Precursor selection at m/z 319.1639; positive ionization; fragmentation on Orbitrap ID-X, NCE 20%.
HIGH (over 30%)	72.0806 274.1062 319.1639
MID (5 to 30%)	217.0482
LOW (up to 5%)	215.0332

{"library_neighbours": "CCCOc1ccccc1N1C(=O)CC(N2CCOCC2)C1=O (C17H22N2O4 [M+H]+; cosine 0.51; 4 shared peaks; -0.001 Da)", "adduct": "[M+H]+", "formula": "C18H23FN2S", "fragments": "274.1062 C16H17FNS+; 217.0482 C13H10FS+; 215.0332 C13H8FS+; 72.0806 C4H10N+", "rdbe": "8", "groups": "tertiary amine; benzene ring; aryl fluoride", "smiles": "CN(C)CCN(C)Cc1ccccc1Sc1ccccc1F", "name": "N~1~-{2-[(2-fluorophenyl)sulfanyl]benzyl}-N~1~,N~2~,N~2~-trimethyl-1,2-ethanediamine"}
